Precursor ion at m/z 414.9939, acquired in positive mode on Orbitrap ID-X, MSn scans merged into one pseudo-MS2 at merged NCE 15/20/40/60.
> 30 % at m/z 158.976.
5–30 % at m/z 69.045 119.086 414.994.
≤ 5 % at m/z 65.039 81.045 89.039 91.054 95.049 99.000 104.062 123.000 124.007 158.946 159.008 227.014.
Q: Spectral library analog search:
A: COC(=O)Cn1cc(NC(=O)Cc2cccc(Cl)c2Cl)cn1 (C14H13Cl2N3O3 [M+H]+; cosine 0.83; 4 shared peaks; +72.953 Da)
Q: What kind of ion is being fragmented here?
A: [M+H]+
Q: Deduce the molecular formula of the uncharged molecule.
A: C18H14Cl4N2O
Q: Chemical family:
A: Benzenoids > Benzene and substituted derivatives > Benzylethers
Q: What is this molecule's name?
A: Isoconazole
Q: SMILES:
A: c1(Cl)cccc(Cl)c1COC(Cn1ccnc1)c1ccc(Cl)cc1Cl
